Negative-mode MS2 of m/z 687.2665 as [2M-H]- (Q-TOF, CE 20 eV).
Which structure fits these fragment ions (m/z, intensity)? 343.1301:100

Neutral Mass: 344.1372
Formula: C18H20N2O5
